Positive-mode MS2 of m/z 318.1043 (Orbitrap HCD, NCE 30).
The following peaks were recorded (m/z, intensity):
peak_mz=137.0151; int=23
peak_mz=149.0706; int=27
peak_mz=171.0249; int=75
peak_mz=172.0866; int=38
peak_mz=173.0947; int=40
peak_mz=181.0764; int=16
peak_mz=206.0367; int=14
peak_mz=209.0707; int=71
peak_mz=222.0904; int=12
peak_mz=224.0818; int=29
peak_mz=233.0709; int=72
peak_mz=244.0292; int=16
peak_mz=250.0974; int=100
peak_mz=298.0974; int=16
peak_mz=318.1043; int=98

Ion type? [M+H]+
What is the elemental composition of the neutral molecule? C16H13F2N3O2
Inferred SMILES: Cc1[nH]nc2cc(NC(=O)c3cccc(OC(F)F)c3)ccc12
